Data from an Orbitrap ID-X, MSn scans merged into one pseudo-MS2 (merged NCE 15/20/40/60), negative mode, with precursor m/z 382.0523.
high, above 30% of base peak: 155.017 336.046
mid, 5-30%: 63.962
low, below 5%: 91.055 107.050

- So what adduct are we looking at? [M+HCOO]-
- Mass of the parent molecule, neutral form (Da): 337.0539
- Give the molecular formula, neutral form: C16H16ClNO3S
- Precursor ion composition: C17H17ClNO5S-
- What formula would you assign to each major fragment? 336.046 C16H15ClNO3S-, 155.017 C7H7O2S-, 91.055 C7H7-, 63.962 O2S-
- Structure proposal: Cc1ccc(S(=O)(=O)CCC(=O)Nc2ccc(Cl)cc2)cc1
